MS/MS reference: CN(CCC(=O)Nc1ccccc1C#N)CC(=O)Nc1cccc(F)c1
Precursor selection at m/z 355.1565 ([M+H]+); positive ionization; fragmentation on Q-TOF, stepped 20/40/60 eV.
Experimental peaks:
intense: 124.0562 [C7H7FN+],195.0933 [C10H12FN2O+],216.1142
moderate: 145.0404,173.0717,355.1577 [C19H20FN4O2+]
faint: 131.0609 [C8H7N2+],143.0605 [C9H7N2+]
Collision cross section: 185.7
